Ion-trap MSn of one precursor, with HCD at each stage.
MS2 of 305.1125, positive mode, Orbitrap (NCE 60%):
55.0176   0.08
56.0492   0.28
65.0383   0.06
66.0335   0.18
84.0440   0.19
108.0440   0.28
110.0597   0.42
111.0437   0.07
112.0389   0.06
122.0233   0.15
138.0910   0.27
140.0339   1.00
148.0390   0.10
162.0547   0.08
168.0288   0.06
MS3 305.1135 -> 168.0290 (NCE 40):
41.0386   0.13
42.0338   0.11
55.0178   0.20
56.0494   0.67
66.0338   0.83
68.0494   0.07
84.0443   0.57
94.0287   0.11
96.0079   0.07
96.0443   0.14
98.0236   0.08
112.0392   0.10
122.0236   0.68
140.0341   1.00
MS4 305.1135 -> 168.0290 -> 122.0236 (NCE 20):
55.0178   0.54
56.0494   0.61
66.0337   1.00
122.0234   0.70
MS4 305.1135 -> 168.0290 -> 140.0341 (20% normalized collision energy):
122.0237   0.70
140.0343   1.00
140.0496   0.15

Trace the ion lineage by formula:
C15H17N2O5+ -(C8H11NO)-> C7H6NO4+ -(CH2O2)-> C6H4NO2+
C15H17N2O5+ -(C8H11NO)-> C7H6NO4+ -(CO)-> C6H6NO3+
adduct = [M+H]+
formula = C15H16N2O5
smiles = CCOc1ccc(NC(=O)CCc2ocnc2C(=O)O)cc1
